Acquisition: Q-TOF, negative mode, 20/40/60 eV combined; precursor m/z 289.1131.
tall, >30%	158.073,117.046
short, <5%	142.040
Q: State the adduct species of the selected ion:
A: [M-H]-
Q: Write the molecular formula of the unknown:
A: C14H18N4OS
Q: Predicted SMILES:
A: CC(SCc1nc(N)c2ccccc2n1)C(=O)N(C)C
